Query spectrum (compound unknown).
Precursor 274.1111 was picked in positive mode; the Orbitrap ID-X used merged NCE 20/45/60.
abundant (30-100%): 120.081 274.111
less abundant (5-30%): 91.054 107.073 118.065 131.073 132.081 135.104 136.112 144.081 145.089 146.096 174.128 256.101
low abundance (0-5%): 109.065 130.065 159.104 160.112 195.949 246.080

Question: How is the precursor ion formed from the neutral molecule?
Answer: [M+H]+
Question: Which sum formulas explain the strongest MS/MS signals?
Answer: 256.101 C12H18NO3S+, 174.128 C12H16N+, 146.096 C10H12N+, 144.081 C10H10N+, 135.104 C9H13N+, 132.081 C9H10N+, 131.073 C9H9N+, 120.081 C8H10N+
Question: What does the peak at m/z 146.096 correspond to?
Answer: C10H12N+
Question: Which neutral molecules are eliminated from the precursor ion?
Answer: H2O (water) to 256.101
Question: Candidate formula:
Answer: C12H19NO4S
Question: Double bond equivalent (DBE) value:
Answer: 4
Question: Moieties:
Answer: alcohol; aniline nitrogen; sulfonic acid; benzene ring
Question: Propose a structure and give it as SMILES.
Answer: O=S(=O)(O)CC(O)CN(CC)c1cccc(C)c1
